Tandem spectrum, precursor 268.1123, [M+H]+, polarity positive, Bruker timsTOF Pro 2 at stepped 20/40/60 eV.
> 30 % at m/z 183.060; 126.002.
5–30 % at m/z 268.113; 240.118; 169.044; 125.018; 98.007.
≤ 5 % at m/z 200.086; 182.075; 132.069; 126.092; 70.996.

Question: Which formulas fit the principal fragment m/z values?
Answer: 240.118 C11H18N3OS+; 183.060 C8H11N2OS+; 169.044 C7H9N2OS+; 126.002 C5H4NOS+; 98.007 C4H4NS+
Question: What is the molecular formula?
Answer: C12H17N3O2S
Question: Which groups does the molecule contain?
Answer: amide, lactam, piperazine
Question: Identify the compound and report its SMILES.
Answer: CCC1C(=O)N(C)CCN1C(=O)c1cc(C)sn1
Question: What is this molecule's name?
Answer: 3-ethyl-1-methyl-4-(5-methyl-1,2-thiazole-3-carbonyl)piperazin-2-one
